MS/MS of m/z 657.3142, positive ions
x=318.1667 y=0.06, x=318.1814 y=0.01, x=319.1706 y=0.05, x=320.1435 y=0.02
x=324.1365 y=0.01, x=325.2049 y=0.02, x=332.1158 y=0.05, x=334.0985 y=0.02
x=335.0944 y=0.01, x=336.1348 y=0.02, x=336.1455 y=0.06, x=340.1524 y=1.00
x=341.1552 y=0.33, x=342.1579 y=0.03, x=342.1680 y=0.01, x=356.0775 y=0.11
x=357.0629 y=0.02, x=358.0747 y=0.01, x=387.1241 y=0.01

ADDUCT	[2M+Na]+
FORMULA	C18H23NO4
RDBE	8
INSTRUMENT	Bruker timsTOF Pro 2
COLLISION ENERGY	20 eV
CCS	243.2
